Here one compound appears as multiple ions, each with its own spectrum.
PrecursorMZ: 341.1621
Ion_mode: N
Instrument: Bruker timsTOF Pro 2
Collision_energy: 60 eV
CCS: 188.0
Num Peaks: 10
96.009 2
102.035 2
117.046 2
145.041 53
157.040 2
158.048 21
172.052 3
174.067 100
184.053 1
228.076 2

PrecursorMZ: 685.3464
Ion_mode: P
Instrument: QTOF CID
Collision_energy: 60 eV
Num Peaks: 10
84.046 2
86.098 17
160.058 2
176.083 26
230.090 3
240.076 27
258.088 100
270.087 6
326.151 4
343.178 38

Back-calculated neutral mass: 342.1694 from 341.1621 as [M-H]-, 342.1696 from 685.3464 as [2M+H]+.
- Molecular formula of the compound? C18H22N4O3
- Major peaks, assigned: from the [2M+H]+ precursor, 343.178 C18H23N4O3+, 258.088 C13H12N3O3+, 240.076 C13H10N3O2+, 176.083 C9H10N3O+, 86.098 C5H12N+
- Resolved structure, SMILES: c1(=O)[nH]c(CNC(=O)C2CC(=O)N(CC(C)C)C2)nc2ccccc12
